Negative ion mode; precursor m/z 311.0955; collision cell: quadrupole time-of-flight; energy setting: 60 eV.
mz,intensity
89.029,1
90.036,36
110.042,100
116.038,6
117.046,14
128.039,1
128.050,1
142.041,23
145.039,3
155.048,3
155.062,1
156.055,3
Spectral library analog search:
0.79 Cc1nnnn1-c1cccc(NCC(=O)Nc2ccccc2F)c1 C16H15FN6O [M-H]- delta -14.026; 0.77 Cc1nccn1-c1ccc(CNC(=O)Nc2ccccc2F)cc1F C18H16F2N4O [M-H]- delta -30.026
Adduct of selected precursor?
[M-H]-
Possible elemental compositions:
C16H13FN4O2 (+1.7 ppm), C10H15F3N4O4 (-5.6 ppm), C12H19ClF2N2O3 (-7.9 ppm), C9H18FN4O5P (+9.3 ppm); 50 CHNOPSFCl formulas within 10 ppm
Formula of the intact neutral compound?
C16H13FN4O2
Fragmentation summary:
145.039 C8H5N2O-, 142.041 C8H4N3-, 117.046 C7H5N2-, 116.038 C7H4N2-, 110.042 C6H5FN-
Note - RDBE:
12
Which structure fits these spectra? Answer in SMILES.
O=C(CNC(=O)c1ccc2[nH]ncc2c1)Nc1cccc(F)c1
